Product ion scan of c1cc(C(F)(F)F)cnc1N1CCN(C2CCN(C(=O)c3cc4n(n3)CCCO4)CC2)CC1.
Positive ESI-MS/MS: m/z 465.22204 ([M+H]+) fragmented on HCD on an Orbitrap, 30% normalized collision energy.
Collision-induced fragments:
# 30-100%
151.05008 [C7H7N2O2+] 169.06074 234.12378 [C12H16N3O2+] 382.14813 425.20905 [C22H26FN6O2+] 465.22125 [C22H28F3N6O2+]
# 5-30%
84.08064 [C5H10N+] 153.06586 [C7H9N2O2+] 180.07669 [C8H10N3O2+] 189.06326 [C8H8F3N2+] 272.13709 [C13H17F3N3+] 362.14197
# 0-5%
82.06492 [C5H8N+] 232.10692 [C12H14N3O2+] 284.13721 [C14H17F3N3+]
